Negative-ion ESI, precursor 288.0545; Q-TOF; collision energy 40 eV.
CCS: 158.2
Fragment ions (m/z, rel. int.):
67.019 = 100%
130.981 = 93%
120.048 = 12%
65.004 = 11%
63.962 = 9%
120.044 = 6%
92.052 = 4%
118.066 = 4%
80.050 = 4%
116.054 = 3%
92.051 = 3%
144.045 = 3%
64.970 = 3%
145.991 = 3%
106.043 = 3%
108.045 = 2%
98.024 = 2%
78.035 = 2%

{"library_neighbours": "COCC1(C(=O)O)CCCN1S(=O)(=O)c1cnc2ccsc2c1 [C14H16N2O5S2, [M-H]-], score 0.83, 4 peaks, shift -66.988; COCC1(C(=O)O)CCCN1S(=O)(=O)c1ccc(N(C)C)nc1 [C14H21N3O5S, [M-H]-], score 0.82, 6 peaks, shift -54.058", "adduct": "[M-H]-", "neutral_mass": "289.0620", "formula": "C11H15NO6S", "precursor_ion": "C11H14NO6S-", "smiles": "C(=O)(O)C1(COC)CCCN1S(=O)(=O)c1ccco1", "name": "1-(furan-2-sulfonyl)-2-(methoxymethyl)pyrrolidine-2-carboxylic acid"}
